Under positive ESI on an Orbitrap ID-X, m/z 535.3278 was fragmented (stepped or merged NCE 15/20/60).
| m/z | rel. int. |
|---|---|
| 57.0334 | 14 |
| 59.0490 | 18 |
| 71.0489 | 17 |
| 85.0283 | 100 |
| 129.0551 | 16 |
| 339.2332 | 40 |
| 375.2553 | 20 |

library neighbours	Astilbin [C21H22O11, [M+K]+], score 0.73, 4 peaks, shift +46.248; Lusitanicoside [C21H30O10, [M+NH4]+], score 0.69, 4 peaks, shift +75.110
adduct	[M+H]+
candidate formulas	C30H46O8 (+2.3 ppm), C28H49ClF2N2OS (-3.2 ppm), C21H43ClF4N8O (+3.9 ppm), C27H50O8S (-4.0 ppm); 87 CHNOPSFCl formulas within 5 ppm
formula	C30H46O8
fragments	375.2553 C23H35O4+; 339.2332 C23H31O2+; 85.0283 C4H5O2+
class	Steroids and steroid derivatives / Steroid lactones
np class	Terpenoids; Steroids; Cardenolides
smiles	COC1C(O)C(C)OC(OC2CCC3(C)C(CCC4C3CCC3(C)C(C5=CC(=O)OC5)CCC43O)C2)C1O
name	Neriifolin
main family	Apocynaceae
